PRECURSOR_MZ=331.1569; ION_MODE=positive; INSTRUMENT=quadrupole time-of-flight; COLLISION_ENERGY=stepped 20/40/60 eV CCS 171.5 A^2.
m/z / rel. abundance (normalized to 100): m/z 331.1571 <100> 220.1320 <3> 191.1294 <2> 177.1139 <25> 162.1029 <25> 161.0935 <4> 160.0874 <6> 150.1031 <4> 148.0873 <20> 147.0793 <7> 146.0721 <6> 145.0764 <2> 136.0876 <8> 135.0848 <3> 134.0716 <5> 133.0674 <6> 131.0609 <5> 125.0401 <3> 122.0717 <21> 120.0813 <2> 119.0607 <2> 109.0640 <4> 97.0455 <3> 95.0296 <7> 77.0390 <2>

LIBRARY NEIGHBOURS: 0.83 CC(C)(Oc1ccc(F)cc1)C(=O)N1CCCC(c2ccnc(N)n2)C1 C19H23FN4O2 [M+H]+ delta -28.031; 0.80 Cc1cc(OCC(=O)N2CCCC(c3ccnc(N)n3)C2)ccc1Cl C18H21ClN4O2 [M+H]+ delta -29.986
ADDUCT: [M+H]+
CANDIDATE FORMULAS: C8H21F2N8O2P (+0.9 ppm), C17H19FN4O2 (+1.3 ppm), C10H27N4O4PS (+1.7 ppm), C14H20F2N4O3 (-2.2 ppm), C16H23FO6 (+5.3 ppm); 51 CHNOPSFCl formulas within 10 ppm
FORMULA: C17H19FN4O2
SMILES: Nc1nccc(C2CCCN(C(=O)COc3ccc(F)cc3)C2)n1
NAME: 1-[3-(2-aminopyrimidin-4-yl)piperidin-1-yl]-2-(4-fluorophenoxy)ethan-1-one
